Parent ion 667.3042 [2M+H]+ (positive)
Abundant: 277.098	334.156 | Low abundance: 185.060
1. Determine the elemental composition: C20H19N3O2
2. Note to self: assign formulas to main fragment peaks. 334.156 C20H20N3O2+; 277.098 C17H13N2O2+
3. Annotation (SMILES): COc1ccc(-c2nn(-c3ccccc3)cc2C(=O)N2CCC2)cc1
4. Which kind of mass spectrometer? Bruker timsTOF Pro 2
5. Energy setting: stepped 20/40/60 eV
6. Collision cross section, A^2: 256.1
